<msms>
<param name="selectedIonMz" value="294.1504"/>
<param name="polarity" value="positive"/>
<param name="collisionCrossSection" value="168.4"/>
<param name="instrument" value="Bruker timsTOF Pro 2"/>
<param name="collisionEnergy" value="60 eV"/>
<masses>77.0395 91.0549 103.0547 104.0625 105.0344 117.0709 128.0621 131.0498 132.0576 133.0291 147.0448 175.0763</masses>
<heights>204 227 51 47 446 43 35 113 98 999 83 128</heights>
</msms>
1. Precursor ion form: [M+H]+
2. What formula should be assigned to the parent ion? C16H21FNO3+
3. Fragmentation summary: 131.0498 C6H8FO2+, 128.0621 C10H8+, 104.0625 C8H8+, 103.0547 C8H7+, 91.0549 C4H8FO+, 77.0395 C3H6FO+
4. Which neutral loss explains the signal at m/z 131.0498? C10H13NO
5. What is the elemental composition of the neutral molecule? C16H20FNO3
6. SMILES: CC1(C)COc2c(C(=O)N3CCC(F)(CO)C3)cccc21
7. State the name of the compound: [1-(3,3-dimethyl-2,3-dihydro-1-benzofuran-7-carbonyl)-3-fluoropyrrolidin-3-yl]methanol
